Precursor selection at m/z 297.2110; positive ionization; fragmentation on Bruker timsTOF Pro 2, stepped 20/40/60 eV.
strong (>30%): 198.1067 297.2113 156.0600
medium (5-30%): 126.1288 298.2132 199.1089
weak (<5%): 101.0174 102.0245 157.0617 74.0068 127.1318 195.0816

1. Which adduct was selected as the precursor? [M+H]+
2. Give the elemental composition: C15H28N4S
3. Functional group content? tertiary amine
4. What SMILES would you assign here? CCc1nsc(N(CCN2CCCCCC2)C(C)C)n1
